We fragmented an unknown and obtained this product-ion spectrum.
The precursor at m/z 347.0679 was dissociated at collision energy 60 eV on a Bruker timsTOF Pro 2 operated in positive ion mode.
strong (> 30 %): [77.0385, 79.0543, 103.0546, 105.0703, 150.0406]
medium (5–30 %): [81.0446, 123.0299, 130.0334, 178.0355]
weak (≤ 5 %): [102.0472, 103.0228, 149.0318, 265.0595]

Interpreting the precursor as [M+H]+ gives M = 347.0679 - 1.0073, i.e. 346.0606 Da.
Mass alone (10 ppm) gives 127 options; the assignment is C14H13F3N2O3S, error +2.1 ppm, RDBE 8.
How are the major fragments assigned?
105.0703 C8H9+, loss of C6H5F3N2O3S
103.0546 C8H7+, loss of C6H7F3N2O3S
81.0446 C4H5N2+, loss of C10H9F3O3S
77.0385 C6H5+, loss of C8H9F3N2O3S; phenyl
Structure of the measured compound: 2,5-dimethyl-N-[2-oxo-5-(trifluoromethyl)-1,2-dihydropyridin-3-yl]benzene-1-sulfonamide, C14H13F3N2O3S, Cc1ccc(C)c(S(=O)(=O)Nc2cc(C(F)(F)F)c[nH]c2=O)c1.
